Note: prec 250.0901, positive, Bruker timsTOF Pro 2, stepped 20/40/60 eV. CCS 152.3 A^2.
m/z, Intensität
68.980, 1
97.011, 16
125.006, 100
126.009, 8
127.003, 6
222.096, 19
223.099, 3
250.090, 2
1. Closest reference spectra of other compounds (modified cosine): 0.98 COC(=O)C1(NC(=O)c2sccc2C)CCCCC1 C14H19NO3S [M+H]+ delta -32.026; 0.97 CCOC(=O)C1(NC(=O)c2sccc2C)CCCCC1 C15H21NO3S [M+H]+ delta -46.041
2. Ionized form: [M+H-NH3]+
3. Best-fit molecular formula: C13H18N2O2S
4. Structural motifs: amide, thiophene
5. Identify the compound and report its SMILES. Cc1cscc1C(=O)N(C)C1(C(N)=O)CCCC1
